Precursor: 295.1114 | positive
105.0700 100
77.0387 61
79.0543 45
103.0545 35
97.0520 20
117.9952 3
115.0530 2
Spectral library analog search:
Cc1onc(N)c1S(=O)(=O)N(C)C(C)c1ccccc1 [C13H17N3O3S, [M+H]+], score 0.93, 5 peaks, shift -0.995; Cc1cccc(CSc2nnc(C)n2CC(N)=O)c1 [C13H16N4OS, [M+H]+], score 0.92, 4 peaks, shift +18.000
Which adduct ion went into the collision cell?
[M+H]+
What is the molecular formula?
C14H18N2O3S
Can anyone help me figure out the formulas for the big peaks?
105.0700 C8H9+, 103.0545 C8H7+, 97.0520 C5H7NO+, 79.0543 C6H7+, 77.0387 C6H5+
Notable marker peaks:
77.0387 = phenyl
What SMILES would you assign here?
Cc1ccccc1CN(C)S(=O)(=O)c1c(C)noc1C
Instrument:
Bruker timsTOF Pro 2
Which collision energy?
60 eV
Collision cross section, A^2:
159.1
